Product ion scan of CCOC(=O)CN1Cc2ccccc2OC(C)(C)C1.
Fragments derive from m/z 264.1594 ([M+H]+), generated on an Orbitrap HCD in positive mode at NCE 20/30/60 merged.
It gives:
- s, 30-100%: 158.118 [C8H16NO2+], 84.080 [C5H10N+]
- m, 5-30%: 264.159 [C15H22NO3+], 107.049 [C7H7O+], 55.054 [C4H7+], 56.049 [C3H6N+], 79.054 [C6H7+], 130.086 [C6H12NO2+]
